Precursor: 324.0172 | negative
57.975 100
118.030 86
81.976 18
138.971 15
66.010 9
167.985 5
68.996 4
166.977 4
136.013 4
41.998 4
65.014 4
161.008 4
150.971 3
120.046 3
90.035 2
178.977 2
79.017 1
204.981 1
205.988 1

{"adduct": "[M-H]-", "formula": "C12H6F3N5OS", "precursor_ion": "C12H5F3N5OS-", "smiles": "FC(F)(F)c1nnc2sc(Cc3noc4ccccc34)nn12", "name": "3-{[3-(trifluoromethyl)[1,2,4]triazolo[3,4-b][1,3,4]thiadiazol-6-yl]methyl}-1,2-benzisoxazole", "instrument": "Orbitrap ID-X", "collision_energy": "NCE 60"}
